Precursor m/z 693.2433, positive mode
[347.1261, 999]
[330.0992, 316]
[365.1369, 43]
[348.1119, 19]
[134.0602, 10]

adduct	[2M+H]+
formula	C18H14N6O2
groups	amide; benzene ring; pyrazole
smiles	NC(=O)c1cccc(Cn2nnc3c(cnn3-c3ccccc3)c2=O)c1
name	3-({4-oxo-7-phenyl-3H,4H,7H-pyrazolo[3,4-d][1,2,3]triazin-3-yl}methyl)benzamide
instrument	Bruker timsTOF Pro 2
collision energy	20 eV
ccs	253.2
